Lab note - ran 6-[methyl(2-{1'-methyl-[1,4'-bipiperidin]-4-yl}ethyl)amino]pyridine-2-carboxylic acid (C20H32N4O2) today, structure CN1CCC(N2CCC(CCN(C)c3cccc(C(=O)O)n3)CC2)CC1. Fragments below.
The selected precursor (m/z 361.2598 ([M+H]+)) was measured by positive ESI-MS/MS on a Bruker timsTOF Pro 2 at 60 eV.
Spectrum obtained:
112.113=2.5
98.097=100.0
96.081=9.0
83.073=5.1
82.065=2.7
70.065=13.5
CCS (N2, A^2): 185.4
